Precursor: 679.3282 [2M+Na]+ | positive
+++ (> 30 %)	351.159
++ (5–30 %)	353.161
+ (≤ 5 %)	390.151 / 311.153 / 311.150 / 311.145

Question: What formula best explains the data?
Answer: C18H21FN4O
Question: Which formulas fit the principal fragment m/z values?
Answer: 351.159 C18H21FN4NaO+
Question: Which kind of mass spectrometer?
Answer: Bruker timsTOF Pro 2
Question: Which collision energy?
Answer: 20 eV
Question: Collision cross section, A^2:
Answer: 256.6
